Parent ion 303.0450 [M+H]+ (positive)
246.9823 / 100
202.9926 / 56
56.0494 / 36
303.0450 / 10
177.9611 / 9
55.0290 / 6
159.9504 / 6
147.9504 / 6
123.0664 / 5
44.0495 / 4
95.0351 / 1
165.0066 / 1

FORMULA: C10H15BrN4O2
FRAGMENTS: 246.9823 C6H8BrN4O2+; 202.9926 C5H8BrN4+; 159.9504 C3H3BrN3+; 147.9504 C2H3BrN3+; 123.0664 C5H7N4+; 56.0494 C3H6N+; 44.0495 C2H6N+
SMILES: CC(C)(C)OC(=O)N1CCn2c(Br)nnc2C1
INSTRUMENT: Orbitrap ID-X, MSn scans merged into one pseudo-MS2
COLLISION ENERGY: NCE 15/20/40/60 merged
